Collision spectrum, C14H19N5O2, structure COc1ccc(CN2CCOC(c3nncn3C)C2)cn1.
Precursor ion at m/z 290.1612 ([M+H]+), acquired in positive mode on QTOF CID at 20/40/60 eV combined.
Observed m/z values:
mz:
78.034,92.050,93.058,94.065,106.065,122.061,135.092,290.162
I(rel):
2,2,2,17,3,100,4,20
annotation:
C5H4N+,C6H6N+,C6H7N+,C6H8N+,C7H8N+,C7H8NO+,C8H11N2+,C14H20N5O2+
CCS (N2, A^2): 166.8
